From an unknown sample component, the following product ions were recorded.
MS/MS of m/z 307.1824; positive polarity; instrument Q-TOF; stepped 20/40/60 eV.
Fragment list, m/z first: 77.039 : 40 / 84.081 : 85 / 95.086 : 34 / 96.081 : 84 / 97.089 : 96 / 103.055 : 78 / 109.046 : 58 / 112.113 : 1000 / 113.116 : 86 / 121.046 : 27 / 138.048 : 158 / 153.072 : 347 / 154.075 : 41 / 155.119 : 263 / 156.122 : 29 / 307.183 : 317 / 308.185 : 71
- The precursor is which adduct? [M+H-H2O]+
- From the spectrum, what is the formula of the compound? C17H25FN2O3
- Top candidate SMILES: COc1cc(C(C)NC(=O)N2CCCC2C(C)(C)O)ccc1F
